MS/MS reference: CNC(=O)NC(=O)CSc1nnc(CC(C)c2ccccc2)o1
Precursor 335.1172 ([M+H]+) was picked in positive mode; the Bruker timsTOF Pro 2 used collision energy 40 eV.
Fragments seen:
mz: [77.039, 79.055, 91.054, 103.055, 105.070, 115.051, 116.050, 117.070, 130.065, 144.081, 173.108, 187.087]
relInt: [3, 4, 2, 4, 100, 21, 15, 7, 3, 11, 3, 4]
Ion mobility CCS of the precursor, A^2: 176.4
